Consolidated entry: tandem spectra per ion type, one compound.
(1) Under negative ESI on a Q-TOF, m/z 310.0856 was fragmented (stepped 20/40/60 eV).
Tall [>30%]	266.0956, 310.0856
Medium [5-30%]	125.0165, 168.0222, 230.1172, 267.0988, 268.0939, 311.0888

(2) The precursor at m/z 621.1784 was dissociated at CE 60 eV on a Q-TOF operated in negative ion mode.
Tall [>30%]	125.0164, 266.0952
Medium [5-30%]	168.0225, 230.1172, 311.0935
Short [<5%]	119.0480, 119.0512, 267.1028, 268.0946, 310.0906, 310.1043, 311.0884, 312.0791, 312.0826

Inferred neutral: 311.0929 from 310.0856 as [M-H]-, 311.0928 from 621.1784 as [2M-H]-
1. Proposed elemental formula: C15H18ClNO4
2. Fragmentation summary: from the [2M-H]- precursor, 266.0952 C14H17ClNO2-; 230.1172 C14H16NO2-; 168.0225 C8H7ClNO-; 125.0164 C7H6Cl-; 119.0512 C8H7O-
3. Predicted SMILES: Cc1cc(C(=O)NC(C(=O)O)C2CCOCC2)ccc1Cl
